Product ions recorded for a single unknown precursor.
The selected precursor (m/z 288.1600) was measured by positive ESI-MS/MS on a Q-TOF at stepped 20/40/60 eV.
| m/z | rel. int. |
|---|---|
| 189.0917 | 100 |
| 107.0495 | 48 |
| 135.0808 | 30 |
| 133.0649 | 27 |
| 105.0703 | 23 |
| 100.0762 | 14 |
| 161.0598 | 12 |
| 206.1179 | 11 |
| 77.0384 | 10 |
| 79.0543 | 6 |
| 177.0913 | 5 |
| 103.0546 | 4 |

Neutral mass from [M+H-NH3]+: 288.1600 + 16.0193 = 304.1793 Da.
There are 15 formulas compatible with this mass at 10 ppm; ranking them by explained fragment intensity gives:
C17H24N2O3 +1.9 ppm, 100%
C10H24N8OS -0.3 ppm, 96%
C11H25N6O2P +5.3 ppm, 96%
We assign C17H24N2O3, which fits the MS/MS peaks best (+1.9 ppm; RDBE = 7).
Key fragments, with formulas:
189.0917 C12H13O2+, loss of C5H9NO
161.0598 C10H9O2+, loss of C7H13NO
135.0808 C9H11O+, loss of C8H11NO2
133.0649 C9H9O+, loss of C8H13NO2
107.0495 C7H7O+, loss of C10H15NO2; hydroxybenzyl
105.0703 C8H9+, loss of C9H13NO3
100.0762 C5H10NO+, loss of C12H12O2
The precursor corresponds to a C17H24N2O3 species with structure NC(=O)C(CNC(=O)C1CCC1)Cc1ccc(OCC)cc1.
